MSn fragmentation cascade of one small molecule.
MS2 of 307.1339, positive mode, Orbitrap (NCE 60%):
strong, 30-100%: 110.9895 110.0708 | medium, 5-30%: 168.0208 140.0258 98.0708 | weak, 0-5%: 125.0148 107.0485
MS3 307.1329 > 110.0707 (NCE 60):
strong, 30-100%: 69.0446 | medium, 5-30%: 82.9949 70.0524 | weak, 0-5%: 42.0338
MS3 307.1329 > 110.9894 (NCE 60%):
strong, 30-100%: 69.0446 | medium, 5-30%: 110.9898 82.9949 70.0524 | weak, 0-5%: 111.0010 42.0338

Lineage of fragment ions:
C13H19N6OS+ -(C8H16N6)-> C5H3OS+
How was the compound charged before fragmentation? [M+H]+. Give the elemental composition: C13H18N6OS. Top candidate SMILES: c1(N(C)C)nc(CNC(=O)c2ccsc2)nc(N(C)C)n1.
